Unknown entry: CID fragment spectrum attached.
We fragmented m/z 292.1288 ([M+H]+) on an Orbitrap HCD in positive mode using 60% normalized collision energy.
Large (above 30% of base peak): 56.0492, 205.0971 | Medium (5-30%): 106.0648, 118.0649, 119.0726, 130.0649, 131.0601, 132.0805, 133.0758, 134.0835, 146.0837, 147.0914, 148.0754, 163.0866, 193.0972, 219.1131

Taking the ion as [M+H]+, the neutral mass is 292.1288 - 1.0073 = 291.1215 Da.
Note: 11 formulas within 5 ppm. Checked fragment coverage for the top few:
C14H17N3O4 -1.3 ppm, 100%
C8H18N7O3P +2.2 ppm, 98%
C15H18FN3S +3.4 ppm, 78%
Since C14H17N3O4 explains more fragment intensity than any rival, it was chosen (-1.3 ppm, RDBE 8).
Sub-formulas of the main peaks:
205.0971 C11H13N2O2+, loss of C3H5NO2
147.0914 C9H11N2+, loss of C5H7NO4
134.0835 C8H10N2+, loss of C6H8NO4
133.0758 C8H9N2+, loss of C6H9NO4
132.0805 C9H10N+, loss of C5H8N2O4
130.0649 C9H8N+, loss of C5H10N2O4
56.0492 C3H6N+, loss of C11H12N2O4
Which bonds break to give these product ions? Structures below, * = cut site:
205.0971 *CN(*)c1ccc(N2CCOCC2=O)cc1
56.0492 *CC(*)CN
Everything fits NCC1CN(c2ccc(N3CCOCC3=O)cc2)C(=O)O1, a C14H17N3O4 molecule.
